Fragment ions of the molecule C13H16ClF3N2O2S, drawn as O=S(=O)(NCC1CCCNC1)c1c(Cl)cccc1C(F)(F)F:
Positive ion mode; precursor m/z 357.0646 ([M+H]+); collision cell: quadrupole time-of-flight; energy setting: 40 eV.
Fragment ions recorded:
m/z=357.065; i=100 | m/z=229.042; i=4 | m/z=186.960; i=4 | m/z=178.991; i=2 | m/z=113.107; i=2 | m/z=112.097; i=3 | m/z=111.094; i=3 | m/z=98.098; i=35 | m/z=97.089; i=27 | m/z=96.081; i=17 | m/z=84.081; i=19 | m/z=82.066; i=61 | m/z=80.047; i=4 | m/z=69.070; i=3
Ion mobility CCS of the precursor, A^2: 169.0
